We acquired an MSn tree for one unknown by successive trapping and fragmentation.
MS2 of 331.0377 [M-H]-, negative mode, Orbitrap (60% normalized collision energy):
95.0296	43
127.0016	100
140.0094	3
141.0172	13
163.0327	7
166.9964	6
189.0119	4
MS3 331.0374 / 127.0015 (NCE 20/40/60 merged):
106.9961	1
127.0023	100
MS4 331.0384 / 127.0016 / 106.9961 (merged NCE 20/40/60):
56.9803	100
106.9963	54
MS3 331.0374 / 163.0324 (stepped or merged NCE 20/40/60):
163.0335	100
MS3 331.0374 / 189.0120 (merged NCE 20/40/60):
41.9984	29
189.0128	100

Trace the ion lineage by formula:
C16H12FN2OS2-, minus C10H8N2OS gives C6H4FS-, minus FH gives C6H3S-
C16H12FN2OS2-, minus C7H7FS gives C9H5N2OS-
FORMULA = C16H13FN2OS2
SMILES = Cc1nc2cc(NC(=O)CSc3ccc(F)cc3)ccc2s1
